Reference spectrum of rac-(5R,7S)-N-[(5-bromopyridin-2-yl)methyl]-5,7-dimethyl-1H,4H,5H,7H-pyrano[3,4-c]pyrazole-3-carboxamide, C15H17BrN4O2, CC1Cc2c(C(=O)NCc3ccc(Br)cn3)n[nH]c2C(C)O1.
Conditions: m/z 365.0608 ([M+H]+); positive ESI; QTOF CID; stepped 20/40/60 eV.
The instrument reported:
[135.0563,661] C7H7N2O+|[169.9607,424] C6H5BrN+|[179.0822,863] C9H11N2O2+|[186.9872,153] C6H8BrN2+|[347.0496,362] C15H16BrN4O+|[365.0607,1000] C15H18BrN4O2+
CCS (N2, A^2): 181.2
